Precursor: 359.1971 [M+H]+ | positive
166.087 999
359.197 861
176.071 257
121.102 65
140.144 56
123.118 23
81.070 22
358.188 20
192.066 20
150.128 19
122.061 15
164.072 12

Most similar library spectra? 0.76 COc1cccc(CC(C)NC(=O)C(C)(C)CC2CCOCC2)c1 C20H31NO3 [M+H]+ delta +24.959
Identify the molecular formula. C20H26N2O4
Assigned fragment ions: 176.071 C10H10NO2+, 166.087 C9H12NO2+, 140.144 C9H18N+, 121.102 C9H13+
Deduced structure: C1C2CCC(C2)C1CCNC(=O)C(=O)Nc1ccc2c(c1)OCCCO2
MS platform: Bruker timsTOF Pro 2
CE: 20 eV
CCS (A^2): 184.3
